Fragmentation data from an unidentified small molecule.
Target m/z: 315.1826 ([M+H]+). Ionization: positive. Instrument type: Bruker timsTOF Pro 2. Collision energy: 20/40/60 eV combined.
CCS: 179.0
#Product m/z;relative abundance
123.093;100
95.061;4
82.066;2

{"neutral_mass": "314.1743", "precursor_ion": "C17H23N4O2+", "formula": "C17H22N4O2", "smiles": "CCc1nn(C)cc1CNc1nc2cc(CCOC)ccc2o1"}
